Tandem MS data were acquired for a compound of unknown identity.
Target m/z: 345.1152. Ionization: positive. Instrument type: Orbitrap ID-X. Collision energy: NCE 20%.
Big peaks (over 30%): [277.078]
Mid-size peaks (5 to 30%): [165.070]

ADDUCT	[M+H]+
NEUTRAL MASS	344.1080
PRECURSOR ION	C22H18ClN2+
FRAGMENTS	277.078 C19H14Cl+; 165.070 C13H9+
FORMULA	C22H17ClN2
RDBE	15
CLASS	Benzenoids / Triphenyl compounds
GROUPS	benzene ring, imidazole, aryl chloride
SMILES	Clc1ccccc1C(c1ccccc1)(c1ccccc1)n1ccnc1
NAME	clotrimazole
